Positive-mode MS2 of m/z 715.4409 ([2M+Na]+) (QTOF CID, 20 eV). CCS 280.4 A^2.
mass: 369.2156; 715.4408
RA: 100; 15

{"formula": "C20H30N2O3", "fragments": "369.2156 C20H30N2NaO3+"}
